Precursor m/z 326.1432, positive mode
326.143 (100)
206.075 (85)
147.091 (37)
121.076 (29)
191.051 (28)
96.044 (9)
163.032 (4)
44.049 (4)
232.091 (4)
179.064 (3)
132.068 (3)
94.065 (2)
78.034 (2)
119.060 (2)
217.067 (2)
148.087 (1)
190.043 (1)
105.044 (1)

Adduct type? [M+H]+. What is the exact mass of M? 325.1361. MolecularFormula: C17H19N5S. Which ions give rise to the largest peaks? 206.075 C10H12N3S+; 191.051 C9H9N3S+; 163.032 C8H7N2S+; 147.091 C9H11N2+; 121.076 C7H9N2+. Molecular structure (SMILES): CCc1cc2c(N3CCN(c4ccccn4)CC3)ncnc2s1. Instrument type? Orbitrap ID-X. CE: NCE 20/45/60 merged.
